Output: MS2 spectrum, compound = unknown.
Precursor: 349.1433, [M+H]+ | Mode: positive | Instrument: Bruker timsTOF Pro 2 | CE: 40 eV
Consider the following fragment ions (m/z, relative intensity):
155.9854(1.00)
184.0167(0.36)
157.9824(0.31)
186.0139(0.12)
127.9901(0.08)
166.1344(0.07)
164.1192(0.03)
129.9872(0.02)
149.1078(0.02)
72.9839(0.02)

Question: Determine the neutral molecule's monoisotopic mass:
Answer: 348.1353
Question: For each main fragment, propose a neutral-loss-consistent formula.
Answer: 184.0167 C8H7ClNO2+; 166.1344 C9H16N3+; 155.9854 C6H3ClNO2+; 127.9901 C5H3ClNO+
Question: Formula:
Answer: C17H21ClN4O2
Question: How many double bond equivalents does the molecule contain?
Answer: 9
Question: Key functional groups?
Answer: amide; pyridine; piperidine; pyrazole; aryl chloride
Question: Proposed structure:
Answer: CCOc1ncc(C(=O)N2CCCC(c3cc(C)[nH]n3)C2)cc1Cl
